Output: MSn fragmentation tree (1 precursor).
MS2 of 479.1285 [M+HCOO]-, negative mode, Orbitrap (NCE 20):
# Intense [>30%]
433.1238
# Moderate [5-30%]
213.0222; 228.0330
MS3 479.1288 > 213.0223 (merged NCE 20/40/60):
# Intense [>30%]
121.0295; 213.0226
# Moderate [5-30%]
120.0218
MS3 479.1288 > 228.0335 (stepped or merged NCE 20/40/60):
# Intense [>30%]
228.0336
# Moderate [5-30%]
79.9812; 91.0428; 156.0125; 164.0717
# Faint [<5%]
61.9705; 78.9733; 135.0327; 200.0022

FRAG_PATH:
C22H24FN2O7S- -(C13H15FN2O3)-> C9H9O4S-
C22H24FN2O7S- -(C13H14FNO3)-> C9H10NO4S-
{"formula": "C21H23FN2O5S", "smiles": "CCOC(=O)c1cccc(S(=O)(=O)N2CCC(C(=O)Nc3ccc(F)cc3)CC2)c1"}
